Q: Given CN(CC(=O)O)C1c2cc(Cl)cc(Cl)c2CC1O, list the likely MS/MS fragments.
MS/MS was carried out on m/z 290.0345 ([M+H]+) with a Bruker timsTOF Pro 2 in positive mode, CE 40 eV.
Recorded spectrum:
dominant [above 30% of base peak]:
131.050, 166.018
intermediate [5-30%]:
90.056, 137.016, 200.988
minor [below 5%]:
102.047, 130.042, 158.976, 165.011, 182.977
